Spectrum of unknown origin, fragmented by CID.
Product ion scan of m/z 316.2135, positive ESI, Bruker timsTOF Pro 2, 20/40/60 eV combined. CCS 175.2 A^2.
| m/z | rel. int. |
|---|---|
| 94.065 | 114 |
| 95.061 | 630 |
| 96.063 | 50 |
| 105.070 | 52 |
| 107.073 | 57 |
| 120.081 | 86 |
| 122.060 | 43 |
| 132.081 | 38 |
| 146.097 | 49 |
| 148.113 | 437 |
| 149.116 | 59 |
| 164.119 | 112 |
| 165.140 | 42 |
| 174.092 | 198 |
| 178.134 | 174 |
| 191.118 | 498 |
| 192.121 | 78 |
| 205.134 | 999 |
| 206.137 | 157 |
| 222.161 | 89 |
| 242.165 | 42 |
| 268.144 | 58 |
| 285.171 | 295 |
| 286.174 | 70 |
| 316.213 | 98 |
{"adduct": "[M+H]+", "formula": "C17H25N5O", "groups": "amide, tertiary amine, piperidine, pyrazole", "smiles": "CNC(=O)c1ccc(C2CCCCN2Cc2n[nH]cc2C)n1C"}
